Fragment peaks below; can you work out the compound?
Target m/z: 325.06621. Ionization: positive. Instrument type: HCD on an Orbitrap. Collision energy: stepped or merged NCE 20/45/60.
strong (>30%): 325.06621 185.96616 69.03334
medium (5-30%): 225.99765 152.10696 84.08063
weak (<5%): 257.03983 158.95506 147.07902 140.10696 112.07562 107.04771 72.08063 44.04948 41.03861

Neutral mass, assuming [M+H]+: 325.06621 - 1.0073 = 324.0589 Da.
Elemental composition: C13H17BrN4O, +1.1 ppm, RDBE 7.
My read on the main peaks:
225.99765 C8H9BrN3+, loss of C5H9NO
185.96616 C5H5BrN3+, loss of C8H13NO
152.10696 C9H14NO+, loss of C4H4BrN3
84.08063 C5H10N+, loss of C8H8BrN3O
69.03334 C4H5O+, loss of C9H13BrN4
Q: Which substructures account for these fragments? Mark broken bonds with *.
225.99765 *CC1CN(c2ncc(Br)cn2)C1
152.10696 *CC(C*)CN(C)C(=O)C1CC1
69.03334 *C(=O)C1CC1
Matched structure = N-{[1-(5-bromopyrimidin-2-yl)azetidin-3-yl]methyl}-N-methylcyclopropanecarboxamide, C13H17BrN4O, CN(CC1CN(c2ncc(Br)cn2)C1)C(=O)C1CC1
